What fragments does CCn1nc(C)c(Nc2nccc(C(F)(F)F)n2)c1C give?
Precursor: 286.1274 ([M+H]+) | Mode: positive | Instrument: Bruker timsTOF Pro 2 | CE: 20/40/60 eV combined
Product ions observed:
95.0609 = 114 | 123.0922 = 124 | 147.0169 = 45 | 164.0439 = 34 | 214.0594 = 45 | 241.0700 = 86 | 258.0968 = 50 | 286.1293 = 999
